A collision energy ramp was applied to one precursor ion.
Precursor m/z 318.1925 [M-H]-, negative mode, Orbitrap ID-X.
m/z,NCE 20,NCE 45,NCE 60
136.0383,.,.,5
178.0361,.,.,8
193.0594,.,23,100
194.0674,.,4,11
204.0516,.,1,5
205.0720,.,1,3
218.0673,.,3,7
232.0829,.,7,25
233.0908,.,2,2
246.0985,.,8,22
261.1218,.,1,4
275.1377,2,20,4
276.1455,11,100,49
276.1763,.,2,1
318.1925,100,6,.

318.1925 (C16H24N5O2-) rules the low-energy spectrum, and 193.0594 (C7H7N5O2-) rules the high-energy one.
1. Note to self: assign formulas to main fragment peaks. 276.1455 C13H18N5O2-, 275.1377 C13H17N5O2-, 246.0985 C11H12N5O2-, 232.0829 C10H10N5O2-, 194.0674 C7H8N5O2-, 193.0594 C7H7N5O2-
2. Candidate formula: C16H25N5O2
3. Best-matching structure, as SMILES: CC(C)n1c(NC2CCCCC2)nc2c1c(=O)n(C)c(=O)n2C
